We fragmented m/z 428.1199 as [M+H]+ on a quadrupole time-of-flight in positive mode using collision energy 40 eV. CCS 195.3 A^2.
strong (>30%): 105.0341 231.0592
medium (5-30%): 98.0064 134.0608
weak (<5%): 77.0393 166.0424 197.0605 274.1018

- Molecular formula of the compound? C22H22ClN3O2S
- Annotation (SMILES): O=C(NCc1nc(CN2CCOC(c3ccccc3Cl)C2)cs1)c1ccccc1
